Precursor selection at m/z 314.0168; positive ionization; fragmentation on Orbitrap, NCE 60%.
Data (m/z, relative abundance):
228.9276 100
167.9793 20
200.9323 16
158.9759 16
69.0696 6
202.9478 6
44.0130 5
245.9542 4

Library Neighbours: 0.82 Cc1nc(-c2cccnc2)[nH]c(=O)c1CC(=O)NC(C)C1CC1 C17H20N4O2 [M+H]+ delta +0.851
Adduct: [M+H]+
Candidate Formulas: C8H12Cl2F3NO4 (-0.1 ppm), C14H13Cl2NOS (+0.1 ppm), C12H6ClF6N (+0.7 ppm), C11H9FN3O3PS (+2.9 ppm), C12H3F4N3O3 (-4.9 ppm); 35 CHNOPSFCl formulas within 5 ppm
Formula: C14H13Cl2NOS
Fragments: 245.9542 C9H6Cl2NOS+, 228.9276 C9H3Cl2OS+, 202.9478 C8H5Cl2S+, 200.9323 C8H3Cl2S+, 167.9793 C8H5ClS+, 69.0696 C5H9+, 44.0130 CH2NO+
Smiles: O=C(NC1CCCC1)c1sc2cc(Cl)ccc2c1Cl
